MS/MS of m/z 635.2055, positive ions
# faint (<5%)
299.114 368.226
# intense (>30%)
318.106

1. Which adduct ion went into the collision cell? [2M+H]+
2. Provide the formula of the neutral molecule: C13H14F3N3O3
3. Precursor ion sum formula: C26H29F6N6O6+
4. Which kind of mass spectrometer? Bruker timsTOF Pro 2
5. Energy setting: 20 eV
6. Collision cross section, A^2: 257.8
